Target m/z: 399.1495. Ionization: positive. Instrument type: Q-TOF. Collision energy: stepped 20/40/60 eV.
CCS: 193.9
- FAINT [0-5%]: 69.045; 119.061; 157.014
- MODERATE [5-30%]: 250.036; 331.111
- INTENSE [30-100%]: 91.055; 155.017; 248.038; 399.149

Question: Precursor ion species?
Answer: [M+H]+
Question: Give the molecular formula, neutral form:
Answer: C20H22N4O3S
Question: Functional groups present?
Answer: amide; benzene ring; piperidine; imidazole
Question: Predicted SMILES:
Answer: Cc1ccc(S(=O)(=O)n2ccc(C(=O)N3CCC(n4ccnc4)CC3)c2)cc1
Question: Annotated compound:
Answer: 4-(1H-imidazol-1-yl)-1-[1-(4-methylbenzenesulfonyl)-1H-pyrrole-3-carbonyl]piperidine
